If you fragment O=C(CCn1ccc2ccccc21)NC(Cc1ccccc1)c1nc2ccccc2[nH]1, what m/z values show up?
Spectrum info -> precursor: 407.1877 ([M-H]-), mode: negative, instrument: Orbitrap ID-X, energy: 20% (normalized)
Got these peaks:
116.050  56 [C8H6N-]
219.092  7 [C15H11N2-]
236.118  4 [C15H14N3-]
290.129  100 [C18H16N3O-]
407.187  6 [C26H23N4O-]
